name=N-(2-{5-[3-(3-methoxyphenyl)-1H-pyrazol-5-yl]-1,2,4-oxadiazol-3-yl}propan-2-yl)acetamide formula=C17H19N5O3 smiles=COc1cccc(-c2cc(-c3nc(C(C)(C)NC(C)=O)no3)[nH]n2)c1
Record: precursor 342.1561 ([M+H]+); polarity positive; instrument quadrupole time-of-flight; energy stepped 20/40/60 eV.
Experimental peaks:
100.0763	283 = C5H10NO+
102.0474	116
115.0550	82
130.0423	80
145.0653	168
146.0621	122
201.0664	999
282.1356	110 = C15H16N5O+
283.1201	475 = C15H15N4O2+
300.1462	129 = C15H18N5O2+
342.1566	185 = C17H20N5O3+
